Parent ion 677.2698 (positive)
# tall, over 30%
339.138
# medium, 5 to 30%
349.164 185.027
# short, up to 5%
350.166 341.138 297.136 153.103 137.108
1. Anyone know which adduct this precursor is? [2M+H]+
2. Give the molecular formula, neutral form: C16H22N2O4S
3. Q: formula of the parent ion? C32H45N4O8S2+
4. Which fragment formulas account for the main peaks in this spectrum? 185.027 C8H9O3S+; 137.108 C8H13N2+
5. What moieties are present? lactam; methoxy; sulfonamide; benzene ring; piperidine
6. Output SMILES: COc1ccc(C)cc1S(=O)(=O)N1CCC2(CC1)CNC(=O)C2
7. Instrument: Bruker timsTOF Pro 2
8. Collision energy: 40 eV
9. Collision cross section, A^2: 253.6
